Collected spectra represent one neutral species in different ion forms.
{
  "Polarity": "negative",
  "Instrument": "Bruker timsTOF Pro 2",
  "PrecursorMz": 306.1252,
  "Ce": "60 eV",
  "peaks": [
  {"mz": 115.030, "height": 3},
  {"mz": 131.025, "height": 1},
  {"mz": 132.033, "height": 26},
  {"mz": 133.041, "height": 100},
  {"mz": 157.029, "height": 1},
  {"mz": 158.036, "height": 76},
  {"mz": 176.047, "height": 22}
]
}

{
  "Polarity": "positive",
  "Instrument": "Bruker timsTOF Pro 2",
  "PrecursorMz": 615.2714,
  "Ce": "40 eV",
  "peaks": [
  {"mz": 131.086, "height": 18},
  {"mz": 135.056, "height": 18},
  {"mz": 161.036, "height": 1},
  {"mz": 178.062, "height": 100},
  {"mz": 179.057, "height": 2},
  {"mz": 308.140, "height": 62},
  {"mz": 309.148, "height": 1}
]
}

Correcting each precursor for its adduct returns 307.1325 from 306.1252 as [M-H]-; 307.1321 from 615.2714 as [2M+H]+.
Which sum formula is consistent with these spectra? C18H17N3O2. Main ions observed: from the [2M+H]+ precursor, 308.140 C18H18N3O2+, 178.062 C8H8N3O2+, 135.056 C7H7N2O+, 131.086 C10H11+. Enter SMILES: CC1(NC(=O)c2ccc3[nH]c(=O)[nH]c3c2)Cc2ccccc2C1. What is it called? N-(2-methyl-2,3-dihydro-1H-inden-2-yl)-2-oxo-2,3-dihydro-1H-1,3-benzodiazole-5-carboxamide.
